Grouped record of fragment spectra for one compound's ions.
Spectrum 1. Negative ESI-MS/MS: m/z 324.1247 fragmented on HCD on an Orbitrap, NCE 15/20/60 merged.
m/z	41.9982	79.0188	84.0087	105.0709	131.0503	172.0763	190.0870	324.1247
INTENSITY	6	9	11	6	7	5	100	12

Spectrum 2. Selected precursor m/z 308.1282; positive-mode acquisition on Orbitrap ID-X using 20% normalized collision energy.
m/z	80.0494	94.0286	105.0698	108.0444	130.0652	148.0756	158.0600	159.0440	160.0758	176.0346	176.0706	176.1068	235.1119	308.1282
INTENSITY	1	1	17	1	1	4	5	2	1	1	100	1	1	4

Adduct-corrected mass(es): 325.1320 from 324.1247 as [M-H]-, 325.1315 from 308.1282 as [M+H-H2O]+.
1. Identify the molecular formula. C19H19NO4
2. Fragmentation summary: from the [M-H]- precursor, 190.0870 C11H12NO2-, 131.0503 C9H7O-, 105.0709 C8H9-, 84.0087 C3H2NO2-, 79.0188 C5H3O-
3. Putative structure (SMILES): Cc1cccc(CC(=O)NCC(O)c2ccc(-c3ccco3)o2)c1
